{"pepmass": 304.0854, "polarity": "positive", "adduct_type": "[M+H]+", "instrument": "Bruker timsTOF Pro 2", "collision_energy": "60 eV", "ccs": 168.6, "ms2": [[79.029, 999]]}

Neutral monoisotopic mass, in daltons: 303.0775
What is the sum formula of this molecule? C15H14ClN3O2
Which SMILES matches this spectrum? O=C(c1cnccn1)N1CCC(Oc2cccc(Cl)c2)C1
